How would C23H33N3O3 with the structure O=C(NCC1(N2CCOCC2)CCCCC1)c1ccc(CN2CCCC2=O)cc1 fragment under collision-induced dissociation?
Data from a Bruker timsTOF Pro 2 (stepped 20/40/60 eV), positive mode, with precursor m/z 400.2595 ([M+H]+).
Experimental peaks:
strong (>30%): 202.0870 313.1912 400.2598
medium (5-30%): 88.0758 95.0856 106.0653 134.0605 174.0919 219.1135
weak (<5%): 89.0386 91.0543 98.0602
CCS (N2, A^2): 208.1
